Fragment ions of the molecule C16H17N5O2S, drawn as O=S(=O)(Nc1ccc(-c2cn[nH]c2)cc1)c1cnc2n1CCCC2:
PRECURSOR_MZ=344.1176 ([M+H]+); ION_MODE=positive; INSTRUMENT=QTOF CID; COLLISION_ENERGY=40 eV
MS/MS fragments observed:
TALL, >30%: 187.054 [C7H11N2O2S+] / 158.072 [C9H8N3+] / 123.092 [C7H11N2+] / 122.084 [C7H10N2+] | MEDIUM, 5-30%: 131.061 | SHORT, <5%: 82.066 / 81.046 [C4H5N2+]
